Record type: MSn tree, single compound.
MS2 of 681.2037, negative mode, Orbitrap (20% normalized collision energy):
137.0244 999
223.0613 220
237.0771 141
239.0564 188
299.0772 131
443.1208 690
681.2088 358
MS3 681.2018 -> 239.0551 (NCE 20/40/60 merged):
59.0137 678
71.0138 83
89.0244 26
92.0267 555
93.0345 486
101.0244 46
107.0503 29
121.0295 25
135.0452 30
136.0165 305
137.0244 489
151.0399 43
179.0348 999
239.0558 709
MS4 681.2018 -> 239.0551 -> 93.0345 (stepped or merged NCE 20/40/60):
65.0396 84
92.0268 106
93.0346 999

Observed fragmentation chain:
C31H37O17- -(C20H26O11)-> C11H11O6- -(C5H6O5)-> C6H5O-
Note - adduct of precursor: [M-H]-
What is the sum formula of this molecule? C31H38O17
How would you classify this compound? Phenylpropanoids and polyketides > Cinnamic acids and derivatives > Hydroxycinnamic acids and derivatives
Compound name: Tenuifoliside A
Candidate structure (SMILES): COc1cc(C=CC(=O)OC2C(O)C(CO)OC2(CO)OC2OC(COC(=O)c3ccc(O)cc3)C(O)C(O)C2O)cc(OC)c1OC
